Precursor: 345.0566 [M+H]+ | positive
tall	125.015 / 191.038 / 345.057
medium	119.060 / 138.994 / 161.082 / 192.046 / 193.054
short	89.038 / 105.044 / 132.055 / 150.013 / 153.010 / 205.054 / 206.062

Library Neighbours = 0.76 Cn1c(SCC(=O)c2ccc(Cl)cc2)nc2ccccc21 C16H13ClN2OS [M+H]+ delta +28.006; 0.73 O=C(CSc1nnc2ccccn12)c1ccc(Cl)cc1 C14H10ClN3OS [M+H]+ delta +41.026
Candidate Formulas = C14H9FN6O2S (+0.4 ppm), C16H13ClN4OS (-1.6 ppm), C8H12Cl2F2N8O (+4.1 ppm); 64 CHNOPSFCl formulas within 5 ppm
Formula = C16H13ClN4OS
Smiles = c1cc(Cl)ccc1C(=O)CSc1nnc(-c2cccnc2)n1C
Name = 1-(4-chlorophenyl)-2-{[4-methyl-5-(3-pyridinyl)-4H-1,2,4-triazol-3-yl]sulfanyl}ethanone
Instrument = Orbitrap ID-X
Collision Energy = stepped or merged NCE 20/45/60
